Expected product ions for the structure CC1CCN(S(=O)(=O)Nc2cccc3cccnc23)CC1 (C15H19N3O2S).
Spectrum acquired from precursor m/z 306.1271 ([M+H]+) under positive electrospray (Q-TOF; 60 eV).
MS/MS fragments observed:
116.050;1.000 143.061;0.509 100.113;0.303 89.040;0.156 142.053;0.110
CCS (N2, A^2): 167.8
